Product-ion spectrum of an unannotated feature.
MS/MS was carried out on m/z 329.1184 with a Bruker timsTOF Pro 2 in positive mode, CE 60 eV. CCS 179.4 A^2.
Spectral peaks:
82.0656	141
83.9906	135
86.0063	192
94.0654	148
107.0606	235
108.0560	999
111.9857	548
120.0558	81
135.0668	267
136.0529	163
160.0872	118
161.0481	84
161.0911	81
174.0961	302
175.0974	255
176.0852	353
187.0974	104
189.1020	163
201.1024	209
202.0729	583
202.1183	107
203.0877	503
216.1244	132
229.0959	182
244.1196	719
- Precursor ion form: [M+H]+
- Neutral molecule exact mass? 328.1106
- PRECURSOR_FORMULA: C15H17N6OS+
- Can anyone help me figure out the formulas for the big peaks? 244.1196 C12H14N5O+; 202.0729 C9H8N5O+; 111.9857 C4H2NOS+
- Which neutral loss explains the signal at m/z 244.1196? C3H3NS
- Molecular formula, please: C15H16N6OS
- Ring/double-bond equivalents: 11
- Which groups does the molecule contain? amide; imidazole; pyrazole; thiazole
- Tentative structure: s1cnc(C(=O)Nc2c(-c3cnn(C)c3)nc3n2CCCC3)c1
